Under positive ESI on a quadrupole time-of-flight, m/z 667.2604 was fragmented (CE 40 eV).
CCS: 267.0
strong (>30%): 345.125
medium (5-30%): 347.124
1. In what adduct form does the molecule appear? [2M+Na]+
2. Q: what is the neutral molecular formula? C16H22N2O3S
